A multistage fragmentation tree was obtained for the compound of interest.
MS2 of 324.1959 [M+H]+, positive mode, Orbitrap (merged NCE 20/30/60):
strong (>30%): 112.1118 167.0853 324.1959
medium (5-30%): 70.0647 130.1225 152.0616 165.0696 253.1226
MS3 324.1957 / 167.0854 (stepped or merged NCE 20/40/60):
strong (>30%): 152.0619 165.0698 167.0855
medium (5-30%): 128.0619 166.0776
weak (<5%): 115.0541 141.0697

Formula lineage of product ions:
C21H26NO2+, minus C8H15NO2 gives C13H11+
Neutral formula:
C21H25NO2
Candidate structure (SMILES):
C(=O)(OC(C)CN1CCCC1)C(c1ccccc1)c1ccccc1
Substance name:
1-pyrrolidin-1-ylpropan-2-yl 2,2-diphenylacetate
